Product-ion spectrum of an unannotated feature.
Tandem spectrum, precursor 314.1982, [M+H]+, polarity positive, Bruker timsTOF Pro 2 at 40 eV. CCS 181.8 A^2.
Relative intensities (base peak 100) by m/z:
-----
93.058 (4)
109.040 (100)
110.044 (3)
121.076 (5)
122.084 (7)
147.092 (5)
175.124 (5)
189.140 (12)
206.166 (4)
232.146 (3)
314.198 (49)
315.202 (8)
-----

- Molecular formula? C17H23N5O
- Any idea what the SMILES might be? Cc1cc(N2CCC(CNC(=O)c3cnn(C)c3)CC2)ccn1
